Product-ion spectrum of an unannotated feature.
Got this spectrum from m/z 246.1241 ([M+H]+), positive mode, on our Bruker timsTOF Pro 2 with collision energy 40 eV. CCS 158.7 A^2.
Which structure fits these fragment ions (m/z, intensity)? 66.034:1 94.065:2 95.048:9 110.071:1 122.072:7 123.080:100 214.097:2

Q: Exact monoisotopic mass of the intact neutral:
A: 245.1164
Q: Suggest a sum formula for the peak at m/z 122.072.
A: C6H8N3+
Q: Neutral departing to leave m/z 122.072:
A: C7H8O2
Q: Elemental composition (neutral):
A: C13H15N3O2
Q: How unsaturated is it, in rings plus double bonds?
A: 8
Q: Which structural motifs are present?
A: methoxy, benzene ring
Q: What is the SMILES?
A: COc1ccc(OCc2nnc3n2CCC3)cc1
Q: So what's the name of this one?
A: 3-[(4-methoxyphenoxy)methyl]-5H,6H,7H-pyrrolo[2,1-c][1,2,4]triazole
